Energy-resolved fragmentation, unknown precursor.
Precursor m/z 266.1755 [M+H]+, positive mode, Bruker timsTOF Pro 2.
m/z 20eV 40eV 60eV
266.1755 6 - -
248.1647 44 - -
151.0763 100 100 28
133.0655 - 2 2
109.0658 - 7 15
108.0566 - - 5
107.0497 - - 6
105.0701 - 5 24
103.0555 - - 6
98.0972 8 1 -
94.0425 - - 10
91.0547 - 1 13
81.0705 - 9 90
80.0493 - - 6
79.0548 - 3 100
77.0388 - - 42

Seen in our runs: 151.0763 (C9H11O2+) tops the low-energy scan, 79.0548 (C6H7+) tops the high-energy scan.
Fragments: 248.1647 C15H22NO2+; 151.0763 C9H11O2+; 109.0658 C7H9O+; 105.0701 C8H9+; 91.0547 C7H7+; 81.0705 C6H9+; 79.0548 C6H7+; 77.0388 C6H5+
Formula: C15H23NO3
Smiles: Cc1oc(C(C)C)cc1C(=O)N(C)CC1(O)CCC1
